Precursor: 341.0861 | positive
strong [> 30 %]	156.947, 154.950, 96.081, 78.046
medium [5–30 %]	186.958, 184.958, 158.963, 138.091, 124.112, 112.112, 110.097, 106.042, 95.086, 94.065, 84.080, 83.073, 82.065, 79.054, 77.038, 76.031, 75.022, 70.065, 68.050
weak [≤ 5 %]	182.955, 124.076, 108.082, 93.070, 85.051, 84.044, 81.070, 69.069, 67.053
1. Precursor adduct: [M+H]+
2. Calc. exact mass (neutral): 340.0786
3. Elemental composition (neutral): C15H21BrN2O2
4. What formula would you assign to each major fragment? 154.950 C6H4Br+; 96.081 C6H10N+; 78.046 C6H6+
5. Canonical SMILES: CC(N)C1CCCN(C(=O)COc2cccc(Br)c2)C1
6. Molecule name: 1-[3-(1-aminoethyl)piperidin-1-yl]-2-(3-bromophenoxy)ethan-1-one
7. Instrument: Bruker timsTOF Pro 2
8. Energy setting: 60 eV
9. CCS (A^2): 161.4
